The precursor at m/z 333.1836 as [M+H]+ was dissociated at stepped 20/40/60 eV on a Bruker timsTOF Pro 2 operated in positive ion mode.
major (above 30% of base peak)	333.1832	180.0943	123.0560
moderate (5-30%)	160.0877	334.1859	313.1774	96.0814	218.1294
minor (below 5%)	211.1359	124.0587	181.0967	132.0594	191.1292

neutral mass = 332.1761
precursor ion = C16H22FN6O+
neutral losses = FH (hydrogen fluoride) to 313.1774
formula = C16H21FN6O
rdbe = 9
groups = amide, aniline nitrogen, pyrrolidine, pyrazole, pyrimidine
smiles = CCc1cc(C(=O)N(C)CC2CC(F)CN2c2ccncn2)[nH]n1
name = 3-ethyl-N-{[(2S,4S)-4-fluoro-1-(pyrimidin-4-yl)pyrrolidin-2-yl]methyl}-N-methyl-1H-pyrazole-5-carboxamide
